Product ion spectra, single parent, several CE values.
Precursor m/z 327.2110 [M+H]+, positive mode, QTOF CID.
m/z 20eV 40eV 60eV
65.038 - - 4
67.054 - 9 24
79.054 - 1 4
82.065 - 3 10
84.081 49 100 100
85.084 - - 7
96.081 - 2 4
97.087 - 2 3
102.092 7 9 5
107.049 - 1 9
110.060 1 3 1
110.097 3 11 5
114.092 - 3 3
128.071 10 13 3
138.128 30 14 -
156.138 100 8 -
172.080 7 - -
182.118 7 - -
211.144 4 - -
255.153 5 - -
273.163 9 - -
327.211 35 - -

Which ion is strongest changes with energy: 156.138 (C9H18NO+) at the low end, 84.081 (C5H10N+) at the high end.
Formula: C17H30N2O2S
Smiles: CCSC1CCC(NC(=O)N2CCC(OCC3CC3)CC2)C1
Name: 4-(cyclopropylmethoxy)-N-[3-(ethylsulfanyl)cyclopentyl]piperidine-1-carboxamide
